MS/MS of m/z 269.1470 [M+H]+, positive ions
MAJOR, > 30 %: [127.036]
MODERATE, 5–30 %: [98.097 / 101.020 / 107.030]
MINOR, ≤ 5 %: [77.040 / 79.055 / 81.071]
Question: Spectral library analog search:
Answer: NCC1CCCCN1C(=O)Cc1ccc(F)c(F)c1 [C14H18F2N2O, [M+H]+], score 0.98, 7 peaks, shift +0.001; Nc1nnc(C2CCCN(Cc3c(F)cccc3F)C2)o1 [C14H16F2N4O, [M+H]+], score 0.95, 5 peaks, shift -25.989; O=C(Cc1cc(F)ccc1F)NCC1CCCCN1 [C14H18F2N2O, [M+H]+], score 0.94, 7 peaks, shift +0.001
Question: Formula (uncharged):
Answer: C14H18F2N2O
Question: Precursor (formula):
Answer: C14H19F2N2O+
Question: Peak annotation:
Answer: 127.036 C7H5F2+; 98.097 C6H12N+; 81.071 C6H9+
Question: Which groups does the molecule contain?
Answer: amide, primary amine, benzene ring, piperidine, aryl fluoride
Question: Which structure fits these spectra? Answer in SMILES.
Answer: NCC1CCCCN1C(=O)Cc1ccc(F)cc1F
Question: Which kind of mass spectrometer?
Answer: Bruker timsTOF Pro 2
Question: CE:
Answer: 60 eV
